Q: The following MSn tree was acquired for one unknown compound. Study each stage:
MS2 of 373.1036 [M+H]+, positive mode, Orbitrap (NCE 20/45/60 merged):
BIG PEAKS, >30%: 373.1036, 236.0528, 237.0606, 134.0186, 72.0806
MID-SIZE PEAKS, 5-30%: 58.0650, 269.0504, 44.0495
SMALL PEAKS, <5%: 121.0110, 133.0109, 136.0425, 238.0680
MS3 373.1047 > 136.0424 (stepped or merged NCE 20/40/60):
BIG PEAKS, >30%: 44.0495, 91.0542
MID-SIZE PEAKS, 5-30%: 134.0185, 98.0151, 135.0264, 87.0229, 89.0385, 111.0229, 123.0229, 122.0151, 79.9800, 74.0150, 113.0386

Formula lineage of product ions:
C19H21N2O2S2+ -(C15H11NS)-> C4H10NO2S+
{"formula": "C19H20N2O2S2", "smiles": "c1(-c2cccc(S(=O)(=O)N(CC)CC)c2)csc(-c2ccccc2)n1"}
